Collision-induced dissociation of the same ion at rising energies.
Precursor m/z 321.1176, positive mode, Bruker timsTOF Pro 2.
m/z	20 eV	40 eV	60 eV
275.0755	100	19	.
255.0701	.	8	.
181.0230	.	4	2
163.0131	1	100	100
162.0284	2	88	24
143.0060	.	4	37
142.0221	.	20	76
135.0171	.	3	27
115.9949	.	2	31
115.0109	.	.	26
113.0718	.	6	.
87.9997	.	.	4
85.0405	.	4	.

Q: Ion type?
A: [M+H]+
Q: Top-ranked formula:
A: C12H15F3N4O3
Q: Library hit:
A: ethyl 3-[5-(trifluoromethyl)-1H-imidazole-4-amido]pyrrolidine-1-carboxylate
Q: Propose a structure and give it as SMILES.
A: CCOC(=O)N1CCC(NC(=O)c2nc[nH]c2C(F)(F)F)C1
